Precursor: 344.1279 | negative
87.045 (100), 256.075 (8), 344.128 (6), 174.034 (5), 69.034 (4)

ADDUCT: [M-H]-
CANDIDATE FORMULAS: C17H28ClNS2 (0.0 ppm), C14H23N3O5S (-1.9 ppm), C10H16F5N7O (+4.4 ppm); 31 CHNOPSFCl formulas within 5 ppm
FORMULA: C14H23N3O5S
RDBE: 5
SMILES: CCn1cc(S(=O)(=O)N2CCC(O)(C(C)(C)C(=O)O)CC2)cn1
INSTRUMENT: Orbitrap ID-X
COLLISION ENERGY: NCE 30
